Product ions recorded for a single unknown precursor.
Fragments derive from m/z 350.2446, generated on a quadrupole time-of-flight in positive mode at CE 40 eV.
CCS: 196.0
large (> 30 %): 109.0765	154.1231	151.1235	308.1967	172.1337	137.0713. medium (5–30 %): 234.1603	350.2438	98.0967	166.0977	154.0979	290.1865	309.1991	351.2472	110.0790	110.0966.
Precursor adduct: [M+H]+. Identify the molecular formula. C19H31N3O3. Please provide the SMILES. C1CN(C(=O)Cc2c(C)nn(C(C)C)c2C)CCC12CC(O)CCO2.
